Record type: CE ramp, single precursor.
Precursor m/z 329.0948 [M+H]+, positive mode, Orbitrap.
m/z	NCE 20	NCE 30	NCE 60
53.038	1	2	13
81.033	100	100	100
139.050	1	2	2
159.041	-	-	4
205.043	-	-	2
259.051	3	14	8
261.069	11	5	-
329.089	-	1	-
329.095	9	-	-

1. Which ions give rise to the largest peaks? 261.069 C13H13N2O2S+; 81.033 C5H5O+; 53.038 C4H5+
2. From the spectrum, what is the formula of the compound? C17H16N2O3S
3. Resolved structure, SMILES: COc1cccc2sc(N(Cc3ccco3)C(=O)C3CC3)nc12
